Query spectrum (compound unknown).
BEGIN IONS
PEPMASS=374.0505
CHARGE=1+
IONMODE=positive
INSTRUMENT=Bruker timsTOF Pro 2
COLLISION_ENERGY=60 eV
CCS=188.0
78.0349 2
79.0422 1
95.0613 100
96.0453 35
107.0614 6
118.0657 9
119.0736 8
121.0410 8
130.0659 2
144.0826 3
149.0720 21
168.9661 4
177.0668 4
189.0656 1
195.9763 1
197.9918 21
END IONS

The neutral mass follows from [M+H]+ as 374.0505 - 1.0073 = 373.0432 Da.
Allowing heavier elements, C17H16BrN3O2 fits at +1.7 ppm (RDBE 11).
Interpreting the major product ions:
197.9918 C8H9BrN+, loss of C9H8N2O2
177.0668 C9H9N2O2+, loss of C8H8BrN
149.0720 C8H9N2O+, loss of C9H8BrNO
121.0410 C6H5N2O+, loss of C11H12BrNO
119.0736 C8H9N+, loss of C9H8BrN2O2
118.0657 C8H8N+, loss of C9H9BrN2O2
107.0614 C6H7N2+, loss of C11H10BrNO2
96.0453 C5H6NO+, loss of C12H11BrN2O
95.0613 C5H7N2+, loss of C12H10BrNO2
Fragment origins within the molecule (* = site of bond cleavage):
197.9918 *CN(*)c1ccc(Br)c(C)c1
177.0668 *C(=O)CC(*)C(=O)Nc1ccncc1
121.0410 *C(=O)Nc1ccncc1
95.0613 *Nc1ccncc1
The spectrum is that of 1-(4-bromo-3-methylphenyl)-5-oxo-N-(pyridin-4-yl)pyrrolidine-3-carboxamide, C17H16BrN3O2, SMILES Cc1cc(N2CC(C(=O)Nc3ccncc3)CC2=O)ccc1Br.
